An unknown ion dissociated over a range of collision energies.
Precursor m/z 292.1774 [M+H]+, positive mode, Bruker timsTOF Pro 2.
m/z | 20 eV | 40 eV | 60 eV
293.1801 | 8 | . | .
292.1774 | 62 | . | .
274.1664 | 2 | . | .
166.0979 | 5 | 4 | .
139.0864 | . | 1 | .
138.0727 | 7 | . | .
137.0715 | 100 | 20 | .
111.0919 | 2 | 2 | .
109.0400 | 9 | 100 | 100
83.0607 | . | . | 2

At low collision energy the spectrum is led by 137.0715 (C7H9N2O+); at high energy, 109.0400 (C5H5N2O+) takes over.
Q: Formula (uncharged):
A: C14H21N5O2
Q: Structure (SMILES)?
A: CCn1nc(C)cc1C(=O)NCc1noc(C(C)(C)C)n1
